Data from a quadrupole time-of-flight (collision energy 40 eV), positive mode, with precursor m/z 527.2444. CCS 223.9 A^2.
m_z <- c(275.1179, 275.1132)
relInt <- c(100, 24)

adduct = [2M+Na]+
formula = C13H17FN2O2
precursor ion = C26H34F2N4NaO4+
